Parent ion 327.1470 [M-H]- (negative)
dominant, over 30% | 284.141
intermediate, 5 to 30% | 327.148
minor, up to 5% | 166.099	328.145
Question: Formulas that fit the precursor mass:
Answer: C17H20N4O3 (+2.2 ppm), C15H22F2N4S (+2.9 ppm), C14H30ClO4P (-8.4 ppm), C12H18F2N8O (-8.8 ppm), C10H25N4O6P (+9.5 ppm); 43 CHNOPSFCl formulas within 10 ppm
Question: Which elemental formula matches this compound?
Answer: C17H20N4O3
Question: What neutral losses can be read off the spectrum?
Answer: CHNO (isocyanic acid) to 284.141
Question: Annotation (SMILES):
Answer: O=C(Nc1cnn(CC2CCCO2)c1)NC1COc2ccccc21
Question: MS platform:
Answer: Bruker timsTOF Pro 2
Question: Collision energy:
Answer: 20 eV
Question: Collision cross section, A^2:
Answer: 184.8
